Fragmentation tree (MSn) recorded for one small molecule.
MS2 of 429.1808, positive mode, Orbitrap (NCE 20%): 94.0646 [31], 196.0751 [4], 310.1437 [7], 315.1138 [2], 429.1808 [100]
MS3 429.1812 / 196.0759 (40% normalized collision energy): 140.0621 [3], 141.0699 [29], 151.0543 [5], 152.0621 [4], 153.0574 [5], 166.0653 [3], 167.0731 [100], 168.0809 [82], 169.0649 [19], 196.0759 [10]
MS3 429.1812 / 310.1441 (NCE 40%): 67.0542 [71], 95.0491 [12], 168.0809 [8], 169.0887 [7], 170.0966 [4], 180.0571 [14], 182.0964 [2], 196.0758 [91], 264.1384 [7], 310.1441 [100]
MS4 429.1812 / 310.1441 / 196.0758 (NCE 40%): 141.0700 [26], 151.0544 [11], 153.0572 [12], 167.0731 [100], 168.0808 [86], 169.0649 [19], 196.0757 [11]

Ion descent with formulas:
C26H25N2O4+, minus C13H15NO3 gives C13H10NO+
C26H25N2O4+, minus C7H5NO gives C19H20NO3+, minus C6H10O2 gives C13H10NO+
ADDUCT	[M+H]+
FORMULA	C26H24N2O4
CLASS	Carbonyl compounds
SMILES	O=C(Nc1ccccc1)Nc1ccc(-c2ccc(C(=O)C3CCCC3C(=O)O)cc2)cc1
